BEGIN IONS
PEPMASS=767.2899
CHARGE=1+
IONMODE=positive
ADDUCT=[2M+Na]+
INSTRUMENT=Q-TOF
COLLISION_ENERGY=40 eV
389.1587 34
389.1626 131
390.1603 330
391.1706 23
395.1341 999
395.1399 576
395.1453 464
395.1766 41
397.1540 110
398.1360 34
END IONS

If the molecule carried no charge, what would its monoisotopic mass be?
372.1508
Which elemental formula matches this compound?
C20H24N2O3S
Annotate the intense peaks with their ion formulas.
395.1399 C20H24N2NaO3S+
